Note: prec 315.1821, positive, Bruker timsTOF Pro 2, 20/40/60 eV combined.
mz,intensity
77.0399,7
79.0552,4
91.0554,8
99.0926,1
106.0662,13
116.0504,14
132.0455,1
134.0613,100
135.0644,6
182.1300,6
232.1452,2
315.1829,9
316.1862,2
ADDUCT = [M+H]+
NEUTRAL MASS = 314.1743
PRECURSOR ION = C17H23N4O2+
FORMULA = C17H22N4O2
SMILES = CNc1ccccc1C(=O)N1CCN(Cc2cc(C)on2)CC1
